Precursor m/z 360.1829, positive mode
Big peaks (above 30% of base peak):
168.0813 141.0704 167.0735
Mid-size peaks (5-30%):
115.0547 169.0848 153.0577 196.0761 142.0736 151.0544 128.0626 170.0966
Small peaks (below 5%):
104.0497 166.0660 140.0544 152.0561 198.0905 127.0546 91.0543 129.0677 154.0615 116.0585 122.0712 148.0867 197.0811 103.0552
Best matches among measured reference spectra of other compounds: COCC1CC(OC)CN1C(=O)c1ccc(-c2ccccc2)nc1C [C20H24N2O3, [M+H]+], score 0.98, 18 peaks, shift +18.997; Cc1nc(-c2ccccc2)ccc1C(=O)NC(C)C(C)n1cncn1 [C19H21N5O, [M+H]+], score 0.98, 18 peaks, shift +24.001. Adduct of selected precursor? [M+H]+. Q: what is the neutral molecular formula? C21H21N5O. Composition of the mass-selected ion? C21H22N5O+. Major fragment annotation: 168.0813 C12H10N+; 167.0735 C12H9N+; 153.0577 C11H7N+. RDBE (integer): 14. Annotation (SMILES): Cc1nc(-c2ccccc2)ccc1C(=O)N1CCN(c2ncccn2)CC1. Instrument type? Bruker timsTOF Pro 2. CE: 60 eV. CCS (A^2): 195.8.
